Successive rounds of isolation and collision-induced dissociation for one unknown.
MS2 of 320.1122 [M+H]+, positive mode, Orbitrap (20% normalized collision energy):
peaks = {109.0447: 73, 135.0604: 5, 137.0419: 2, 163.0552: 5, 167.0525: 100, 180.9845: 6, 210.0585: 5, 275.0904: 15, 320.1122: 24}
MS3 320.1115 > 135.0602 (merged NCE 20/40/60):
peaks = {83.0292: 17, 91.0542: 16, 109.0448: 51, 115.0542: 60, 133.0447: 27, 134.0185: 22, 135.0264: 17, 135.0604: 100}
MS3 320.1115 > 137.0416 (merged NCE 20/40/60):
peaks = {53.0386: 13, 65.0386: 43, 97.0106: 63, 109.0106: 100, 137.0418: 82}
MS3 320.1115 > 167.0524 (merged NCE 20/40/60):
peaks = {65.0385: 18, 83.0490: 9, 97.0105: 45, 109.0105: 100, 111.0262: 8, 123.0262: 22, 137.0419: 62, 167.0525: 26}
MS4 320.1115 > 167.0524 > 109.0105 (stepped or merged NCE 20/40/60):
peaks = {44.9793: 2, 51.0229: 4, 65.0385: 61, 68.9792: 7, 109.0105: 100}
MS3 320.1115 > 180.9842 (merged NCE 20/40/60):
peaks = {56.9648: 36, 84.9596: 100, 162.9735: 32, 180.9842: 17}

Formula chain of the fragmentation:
C17H19FNO2S+ -(C9H10FNO2)-> C8H9S+
C17H19FNO2S+ -(C8H8FNO)-> C9H11OS+ -(C3H6O)-> C6H5S+
FORMULA	C17H18FNO2S
SMILES	O=C(NCc1ccc(F)cc1)C1(c2cccs2)CCOCC1
